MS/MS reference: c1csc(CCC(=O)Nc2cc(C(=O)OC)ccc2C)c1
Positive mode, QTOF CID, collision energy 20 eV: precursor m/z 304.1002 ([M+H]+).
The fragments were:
97.011|13(C5H5S+) 134.061|2(C8H8NO+) 166.087|15(C9H12NO2+) 272.075|100(C15H14NO2S+) 304.101|4(C16H18NO3S+)
